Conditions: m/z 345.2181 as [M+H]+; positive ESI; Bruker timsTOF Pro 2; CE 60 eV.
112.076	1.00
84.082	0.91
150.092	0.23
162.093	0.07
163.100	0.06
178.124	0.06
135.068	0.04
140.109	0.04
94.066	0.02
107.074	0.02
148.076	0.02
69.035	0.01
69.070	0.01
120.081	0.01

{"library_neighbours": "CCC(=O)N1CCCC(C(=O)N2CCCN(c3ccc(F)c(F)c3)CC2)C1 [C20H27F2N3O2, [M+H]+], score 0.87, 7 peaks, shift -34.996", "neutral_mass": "344.2100", "candidate_formulas": "C15H31F3N2OS (-0.3 ppm), C20H28N2O3 (+2.4 ppm), C10H26F2N8O3 (+3.6 ppm), C25H28O (-9.3 ppm); 26 CHNOPSFCl formulas within 10 ppm", "formula": "C20H28N2O3", "fragments": "178.124 C11H16NO+; 163.100 C10H13NO+; 162.093 C10H12NO+; 150.092 C9H12NO+; 140.109 C8H14NO+; 135.068 C8H9NO+; 112.076 C6H10NO+; 84.082 C5H10N+", "diagnostic_ions": "84.082 = tetrahydropyridinium (piperidine type)", "smiles": "CCC(=O)N1CCCC(C(=O)N2CCCc3c(C)ccc(OC)c32)C1", "name": "1-[3-(8-methoxy-5-methyl-1,2,3,4-tetrahydroquinoline-1-carbonyl)piperidin-1-yl]propan-1-one"}
